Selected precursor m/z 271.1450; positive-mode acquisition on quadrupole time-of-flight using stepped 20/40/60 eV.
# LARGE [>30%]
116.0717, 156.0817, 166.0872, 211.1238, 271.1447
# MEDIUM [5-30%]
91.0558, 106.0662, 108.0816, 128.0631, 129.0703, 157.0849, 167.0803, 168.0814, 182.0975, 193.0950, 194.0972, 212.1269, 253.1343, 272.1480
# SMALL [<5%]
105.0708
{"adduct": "[M+H]+", "formula": "C16H18N2O2", "smiles": "COCC(=O)N1CCn2cccc2C1c1ccccc1"}
